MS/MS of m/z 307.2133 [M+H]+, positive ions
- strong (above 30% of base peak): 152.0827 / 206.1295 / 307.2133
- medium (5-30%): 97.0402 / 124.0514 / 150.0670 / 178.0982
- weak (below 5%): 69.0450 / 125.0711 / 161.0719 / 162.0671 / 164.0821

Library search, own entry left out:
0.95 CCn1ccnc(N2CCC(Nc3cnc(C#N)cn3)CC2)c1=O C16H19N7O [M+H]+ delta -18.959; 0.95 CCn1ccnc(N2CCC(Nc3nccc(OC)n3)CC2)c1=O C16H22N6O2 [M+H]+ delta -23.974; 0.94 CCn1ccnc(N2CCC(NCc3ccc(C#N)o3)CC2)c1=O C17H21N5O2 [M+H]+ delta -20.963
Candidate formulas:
C16H26N4O2 (+1.5 ppm), C11H27ClN8 (+4.3 ppm), C15H31ClN2O2 (-4.5 ppm), C15H30O6 (+5.8 ppm); 11 CHNOPSFCl formulas within 10 ppm
Suggest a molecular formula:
C16H26N4O2
Label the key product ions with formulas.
206.1295 C11H16N3O+, 178.0982 C9H12N3O+, 152.0827 C7H10N3O+
If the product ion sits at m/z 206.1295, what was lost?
C5H11NO
Chemical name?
1-ethyl-3-{4-[(oxan-3-yl)amino]piperidin-1-yl}-1,2-dihydropyrazin-2-one
Any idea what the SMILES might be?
N1(c2nccn(CC)c2=O)CCC(NC2CCCOC2)CC1
Instrument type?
Bruker timsTOF Pro 2
Which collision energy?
20/40/60 eV combined
CCS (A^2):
171.1
